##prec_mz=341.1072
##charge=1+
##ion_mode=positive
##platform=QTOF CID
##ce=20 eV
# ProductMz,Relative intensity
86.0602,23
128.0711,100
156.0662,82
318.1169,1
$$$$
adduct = [M+H]+
formula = C16H18ClFN2O3
smiles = CC(=O)N1CC(O)CC1C(=O)N1CCc2c(Cl)cc(F)cc2C1
